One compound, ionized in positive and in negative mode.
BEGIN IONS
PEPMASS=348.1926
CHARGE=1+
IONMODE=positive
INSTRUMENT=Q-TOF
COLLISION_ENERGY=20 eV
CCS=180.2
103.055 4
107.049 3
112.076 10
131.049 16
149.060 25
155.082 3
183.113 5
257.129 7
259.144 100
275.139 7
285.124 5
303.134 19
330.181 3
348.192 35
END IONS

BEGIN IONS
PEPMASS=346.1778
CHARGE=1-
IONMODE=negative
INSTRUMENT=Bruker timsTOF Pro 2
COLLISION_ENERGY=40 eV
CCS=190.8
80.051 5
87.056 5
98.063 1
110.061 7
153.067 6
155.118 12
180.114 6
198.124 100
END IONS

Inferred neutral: 347.1853 from 348.1926 as [M+H]+, 347.1851 from 346.1778 as [M-H]-
{"formula": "C18H25N3O4", "fragments": "from the [M+H]+ precursor, 303.134 C16H19N2O4+, 259.144 C15H19N2O2+, 149.060 C9H9O2+, 131.049 C9H7O+, 112.076 C6H10NO+", "smiles": "C(=O)(N(C)C)N1CCC(C(=O)NCC(C(=O)O)c2ccccc2)CC1"}
